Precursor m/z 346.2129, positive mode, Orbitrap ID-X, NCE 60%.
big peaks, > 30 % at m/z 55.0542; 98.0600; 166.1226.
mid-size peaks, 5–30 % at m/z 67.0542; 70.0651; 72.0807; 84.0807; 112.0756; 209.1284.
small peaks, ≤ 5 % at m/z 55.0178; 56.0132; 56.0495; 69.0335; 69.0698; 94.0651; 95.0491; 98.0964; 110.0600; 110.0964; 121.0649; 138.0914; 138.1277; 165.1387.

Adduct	[M+H]+
Neutral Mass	345.2052
Precursor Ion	C19H28N3O3+
Fragments	166.1226 C10H16NO+; 112.0756 C6H10NO+; 98.0600 C5H8NO+; 72.0807 C4H10N+; 55.0542 C4H7+
Diagnostic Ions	84.0807 = tetrahydropyridinium (piperidine type), 70.0651 = pyrrolinium (proline/pyrrolidine immonium)
Formula	C19H27N3O3
Smiles	O=C(NCCc1cccc(O)c1)N1CCC(C(=O)N2CCCC2)CC1
